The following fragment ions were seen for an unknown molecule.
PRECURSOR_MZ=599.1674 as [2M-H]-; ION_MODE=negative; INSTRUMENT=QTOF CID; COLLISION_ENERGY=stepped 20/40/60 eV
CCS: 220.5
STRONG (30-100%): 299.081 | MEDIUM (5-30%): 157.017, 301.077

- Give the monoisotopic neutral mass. 300.0877
- Which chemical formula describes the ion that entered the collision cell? C26H33Cl2N4O8-
- Formula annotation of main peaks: 299.081 C13H16ClN2O4-; 157.017 C6H6ClN2O-
- Annotate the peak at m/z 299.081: C13H16ClN2O4-
- Which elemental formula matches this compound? C13H17ClN2O4
- how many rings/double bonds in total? 6
- Which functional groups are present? carboxylic acid; amide; aryl chloride
- What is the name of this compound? 4-{[(4-chloro-1-methyl-1H-pyrrol-2-yl)formamido]methyl}oxane-4-carboxylic acid
- Candidate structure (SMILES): C(NC(=O)c1cc(Cl)cn1C)C1(C(=O)O)CCOCC1
